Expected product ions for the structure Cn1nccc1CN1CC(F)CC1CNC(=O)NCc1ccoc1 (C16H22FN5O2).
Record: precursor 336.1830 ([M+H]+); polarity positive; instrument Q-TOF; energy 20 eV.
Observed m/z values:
| m/z | rel. int. |
|---|---|
| 95.061 | 67 |
| 102.072 | 5 |
| 119.098 | 7 |
| 145.078 | 4 |
| 157.078 | 8 |
| 175.087 | 9 |
| 192.114 | 7 |
| 196.125 | 5 |
| 213.152 | 17 |
| 239.131 | 100 |
| 336.184 | 36 |
